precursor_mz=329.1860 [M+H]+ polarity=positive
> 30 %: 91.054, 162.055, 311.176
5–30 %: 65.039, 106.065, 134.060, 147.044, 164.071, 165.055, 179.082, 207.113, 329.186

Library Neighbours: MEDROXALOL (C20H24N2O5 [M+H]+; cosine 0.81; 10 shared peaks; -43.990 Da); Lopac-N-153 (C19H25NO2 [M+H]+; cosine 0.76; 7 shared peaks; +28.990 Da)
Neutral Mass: 328.1787
Candidate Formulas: C19H24N2O3 (+0.1 ppm), C9H22F2N8O3 (+1.3 ppm), C15H28F3O2P (+2.5 ppm), C13H30Cl2N4O (-2.9 ppm), C17H29O4P (-4.9 ppm); 19 CHNOPSFCl formulas within 5 ppm
Formula: C19H24N2O3
Fragments: 311.176 C19H23N2O2+; 162.055 C9H8NO2+; 91.054 C7H7+
Neutral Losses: H2O (water) to 311.176
Diagnostic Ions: 91.054 = benzyl/tropylium
Name: labetalol
Smiles: CC(CCc1ccccc1)NCC(O)c1ccc(O)c(C(N)=O)c1
Instrument: Orbitrap ID-X, MSn scans merged into one pseudo-MS2
Collision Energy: merged NCE 15/20/40/60
